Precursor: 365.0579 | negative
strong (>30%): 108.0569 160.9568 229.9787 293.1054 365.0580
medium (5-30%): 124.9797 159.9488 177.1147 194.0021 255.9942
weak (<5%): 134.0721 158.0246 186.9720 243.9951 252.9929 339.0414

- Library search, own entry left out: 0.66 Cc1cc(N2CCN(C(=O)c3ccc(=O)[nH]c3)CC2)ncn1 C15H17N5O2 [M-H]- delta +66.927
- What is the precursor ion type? [M-H]-
- Identify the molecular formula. C16H16Cl2N4O2
- Which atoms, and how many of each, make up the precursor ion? C16H15Cl2N4O2-
- Peak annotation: 293.1054 C16H13N4O2-; 229.9787 C9H6Cl2NO2-; 160.9568 C6H3Cl2O-
- Structure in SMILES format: Cc1nccnc1N1CCN(C(=O)c2c(O)cc(Cl)cc2Cl)CC1
- MS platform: Bruker timsTOF Pro 2
- Energy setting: 40 eV
- CCS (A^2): 185.3
